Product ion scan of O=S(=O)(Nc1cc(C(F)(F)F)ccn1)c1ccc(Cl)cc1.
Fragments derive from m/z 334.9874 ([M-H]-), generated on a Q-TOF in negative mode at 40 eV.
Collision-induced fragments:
>30%: 161.033 [C6H4F3N2-] 251.019 271.025. 5-30%: 141.027 [C6H3F2N2-] 159.017 [C6H2F3N2-] 211.006 244.014 334.988 [C12H7ClF3N2O2S-].
CCS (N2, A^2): 164.9
